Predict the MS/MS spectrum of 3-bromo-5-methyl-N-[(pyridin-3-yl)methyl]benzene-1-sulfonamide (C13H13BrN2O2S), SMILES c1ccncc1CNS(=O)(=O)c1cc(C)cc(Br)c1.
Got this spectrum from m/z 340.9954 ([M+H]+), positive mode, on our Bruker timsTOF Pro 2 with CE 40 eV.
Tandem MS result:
peak	MZ	rel_int [%]
1	79.0417	71
2	92.0499	20
3	93.0573	9
4	107.0608	100
5	108.0683	49
6	340.9954	15
Collision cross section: 174.3
